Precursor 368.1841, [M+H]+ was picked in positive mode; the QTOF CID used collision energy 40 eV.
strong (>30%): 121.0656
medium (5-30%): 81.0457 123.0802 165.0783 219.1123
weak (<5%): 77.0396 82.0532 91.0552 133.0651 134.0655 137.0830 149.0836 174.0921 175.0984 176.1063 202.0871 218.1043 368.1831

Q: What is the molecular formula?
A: C18H21N7O2
Q: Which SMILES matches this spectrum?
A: COc1ccc(Cn2nnc(C(=O)NCc3cnc(C)nc3N)c2C)cc1
